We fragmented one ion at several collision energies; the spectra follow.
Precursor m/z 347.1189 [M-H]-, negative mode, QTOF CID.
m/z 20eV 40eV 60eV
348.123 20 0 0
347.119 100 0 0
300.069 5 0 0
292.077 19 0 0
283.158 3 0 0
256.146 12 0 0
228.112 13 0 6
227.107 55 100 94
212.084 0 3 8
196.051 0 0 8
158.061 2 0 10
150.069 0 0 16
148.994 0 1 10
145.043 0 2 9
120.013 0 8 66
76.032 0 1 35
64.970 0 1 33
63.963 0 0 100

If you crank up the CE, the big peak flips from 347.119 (C16H19N4O3S-) to 63.963 (O2S-).
MolecularFormula: C16H20N4O3S
Can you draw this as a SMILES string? Cc1nn(C)c(NC(=O)c2cccc(S(=O)(=O)NC3CC3)c2)c1C
